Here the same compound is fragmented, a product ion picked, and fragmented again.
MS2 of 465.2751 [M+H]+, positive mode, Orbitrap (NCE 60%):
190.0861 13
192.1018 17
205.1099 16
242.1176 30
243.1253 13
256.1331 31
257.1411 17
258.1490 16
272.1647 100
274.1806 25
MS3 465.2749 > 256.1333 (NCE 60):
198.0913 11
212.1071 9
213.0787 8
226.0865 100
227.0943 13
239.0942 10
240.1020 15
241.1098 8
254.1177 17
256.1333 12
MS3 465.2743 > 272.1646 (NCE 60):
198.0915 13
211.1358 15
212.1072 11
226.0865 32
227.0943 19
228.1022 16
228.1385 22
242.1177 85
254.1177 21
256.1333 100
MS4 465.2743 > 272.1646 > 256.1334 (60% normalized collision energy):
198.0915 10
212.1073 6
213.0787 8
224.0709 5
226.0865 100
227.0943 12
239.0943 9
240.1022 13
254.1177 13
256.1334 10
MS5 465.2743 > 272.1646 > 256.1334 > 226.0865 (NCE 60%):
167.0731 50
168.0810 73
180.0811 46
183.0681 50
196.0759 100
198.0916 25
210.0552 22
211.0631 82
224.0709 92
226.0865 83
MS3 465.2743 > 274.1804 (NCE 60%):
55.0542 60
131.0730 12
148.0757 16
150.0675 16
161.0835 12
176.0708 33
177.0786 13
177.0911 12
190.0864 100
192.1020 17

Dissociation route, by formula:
C28H37N2O4+ -(C12H19NO2)-> C16H18NO2+
C28H37N2O4+ -(C11H15NO2)-> C17H22NO2+ -(CH4)-> C16H18NO2+ -(C2H6)-> C14H12NO2+
C28H37N2O4+ -(C11H13NO2)-> C17H24NO2+
{"formula": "C28H36N2O4", "class": "Emetine alkaloids", "name": "Psychotrine", "smiles": "COc1cc2c(cc1OC)C1CC(CC3=NCCc4cc(O)c(OC)cc43)C(CC)CN1CC2", "main_genus": "Alangium"}
